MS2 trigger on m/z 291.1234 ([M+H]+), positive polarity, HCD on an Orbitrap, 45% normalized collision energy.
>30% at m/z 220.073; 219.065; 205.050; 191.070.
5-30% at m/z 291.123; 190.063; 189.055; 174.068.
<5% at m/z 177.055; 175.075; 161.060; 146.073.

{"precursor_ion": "C16H19O5+", "fragments": "220.073 C12H12O4+, 219.065 C12H11O4+, 205.050 C11H9O4+", "formula": "C16H18O5", "rdbe": "8", "class": "Coumarins and derivatives", "name": "(-)-Toddanol", "smiles": "C=C(C)C(O)Cc1c(OC)cc2oc(=O)ccc2c1OC"}
